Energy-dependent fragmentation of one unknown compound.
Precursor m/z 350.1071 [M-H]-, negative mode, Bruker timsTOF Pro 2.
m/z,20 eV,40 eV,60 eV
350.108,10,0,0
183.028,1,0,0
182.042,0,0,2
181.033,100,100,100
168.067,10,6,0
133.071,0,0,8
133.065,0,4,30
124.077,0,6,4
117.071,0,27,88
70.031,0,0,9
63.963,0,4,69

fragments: 181.033 C9H9O2S-; 168.067 C8H10NO3-; 117.071 C9H9-; 63.963 O2S-
formula: C17H21NO5S
smiles: O=C(O)C1CCN(C(=O)CCS(=O)(=O)c2ccc3c(c2)CCC3)C1
